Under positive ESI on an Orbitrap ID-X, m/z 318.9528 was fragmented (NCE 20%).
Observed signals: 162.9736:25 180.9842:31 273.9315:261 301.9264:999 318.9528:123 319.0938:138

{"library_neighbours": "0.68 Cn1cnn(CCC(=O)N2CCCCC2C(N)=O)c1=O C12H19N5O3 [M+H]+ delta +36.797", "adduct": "[M+H]+", "neutral_mass": "317.9455", "formula": "C11H8Cl2N2OS2", "fragments": "301.9264 C11H6Cl2NOS2+; 273.9315 C10H6Cl2NS2+", "smiles": "NC(=O)CSc1nc(-c2ccc(Cl)cc2Cl)cs1", "name": "2-{[4-(2,4-dichlorophenyl)-1,3-thiazol-2-yl]sulfanyl}acetamide"}
